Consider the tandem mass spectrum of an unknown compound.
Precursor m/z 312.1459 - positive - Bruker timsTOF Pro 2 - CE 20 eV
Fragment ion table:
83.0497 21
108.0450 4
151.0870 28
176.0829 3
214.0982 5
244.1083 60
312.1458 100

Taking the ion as [M+H]+, the neutral mass is 312.1459 - 1.0073 = 311.1386 Da.
Of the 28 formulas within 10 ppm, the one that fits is C16H17N5O2 (+1.3 ppm, RDBE 11).
With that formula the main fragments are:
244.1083 C13H14N3O2+, loss of C3H4N2
214.0982 C12H12N3O+, loss of C4H6N2O
151.0870 C8H11N2O+, loss of C8H7N3O
108.0450 C6H6NO+, loss of C10H12N4O
83.0497 C5H7O+, loss of C11H11N5O
Fragmentation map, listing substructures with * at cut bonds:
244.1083 *CC1CCOC1c1nnc(-c2ncccc2C)o1
151.0870 *C1OCCC1Cn1cccn1
83.0497 *CC1CCOC1*
Pretty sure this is Cc1cccnc1-c1nnc(C2OCCC2Cn2cccn2)o1 - formula checks out as C16H17N5O2.
